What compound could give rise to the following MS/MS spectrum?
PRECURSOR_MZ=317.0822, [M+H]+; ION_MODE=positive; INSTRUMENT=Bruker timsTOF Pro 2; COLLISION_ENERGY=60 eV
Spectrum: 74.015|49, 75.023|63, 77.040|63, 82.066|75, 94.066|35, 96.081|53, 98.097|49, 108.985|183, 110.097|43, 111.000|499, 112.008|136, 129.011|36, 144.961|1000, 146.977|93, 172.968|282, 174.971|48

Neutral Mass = 316.0745
Formula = C14H18Cl2N2O2
Smiles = CC1CC(N)CCN1C(=O)COc1cc(Cl)ccc1Cl
Name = 1-(4-amino-2-methylpiperidin-1-yl)-2-(2,5-dichlorophenoxy)ethan-1-one
